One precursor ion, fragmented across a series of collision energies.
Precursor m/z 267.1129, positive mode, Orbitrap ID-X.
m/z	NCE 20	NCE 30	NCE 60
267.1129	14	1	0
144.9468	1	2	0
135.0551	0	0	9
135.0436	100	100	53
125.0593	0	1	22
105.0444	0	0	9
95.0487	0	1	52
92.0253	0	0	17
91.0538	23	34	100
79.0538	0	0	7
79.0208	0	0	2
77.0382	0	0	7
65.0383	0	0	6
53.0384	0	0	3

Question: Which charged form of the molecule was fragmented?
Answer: [M+H]+
Question: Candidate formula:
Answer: C16H14N2O2
Question: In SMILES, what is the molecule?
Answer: COc1ccc(-c2nc(Cc3ccccc3)no2)cc1
